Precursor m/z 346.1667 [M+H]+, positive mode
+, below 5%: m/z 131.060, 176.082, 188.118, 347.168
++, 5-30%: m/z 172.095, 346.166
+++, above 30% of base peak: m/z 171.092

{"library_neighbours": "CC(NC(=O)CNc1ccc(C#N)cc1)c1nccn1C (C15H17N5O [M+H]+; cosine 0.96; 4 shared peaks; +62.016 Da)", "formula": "C20H19N5O", "fragments": "188.118 C11H14N3+; 171.092 C11H11N2+", "smiles": "CC(NC(=O)CNc1ccc(C#N)cc1)c1cccc(-n2cccn2)c1", "instrument": "Bruker timsTOF Pro 2", "collision_energy": "20 eV", "ccs": "176.3"}
